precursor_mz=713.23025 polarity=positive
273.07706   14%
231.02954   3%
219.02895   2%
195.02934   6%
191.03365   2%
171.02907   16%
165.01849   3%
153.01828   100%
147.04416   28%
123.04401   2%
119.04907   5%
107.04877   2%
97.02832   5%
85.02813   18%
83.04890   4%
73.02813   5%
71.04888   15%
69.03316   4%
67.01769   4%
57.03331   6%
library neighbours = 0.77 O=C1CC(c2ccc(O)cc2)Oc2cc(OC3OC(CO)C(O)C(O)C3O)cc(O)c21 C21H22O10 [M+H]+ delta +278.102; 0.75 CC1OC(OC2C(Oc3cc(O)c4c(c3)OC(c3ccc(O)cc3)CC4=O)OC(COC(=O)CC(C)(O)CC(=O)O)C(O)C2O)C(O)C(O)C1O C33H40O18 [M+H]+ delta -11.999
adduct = [M+H]+
neutral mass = 712.2215
formula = C32H40O18
class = Flavonoids / Flavonoid glycosides
np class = Shikimates and Phenylpropanoids > Flavonoids > Flavanones
smiles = CC1OC(OC2C(Oc3cc(O)c4c(c3)OC(c3ccc(O)cc3)CC4=O)OC(COC3OCC(O)C(O)C3O)C(O)C2O)C(O)C(O)C1O
name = Theaflavanoside II
reported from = Camellia sinensis
instrument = Orbitrap ID-X
collision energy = NCE 60
